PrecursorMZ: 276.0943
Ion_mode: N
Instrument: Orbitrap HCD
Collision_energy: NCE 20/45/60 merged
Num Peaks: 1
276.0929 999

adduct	[M-H]-
formula	C17H12FN3
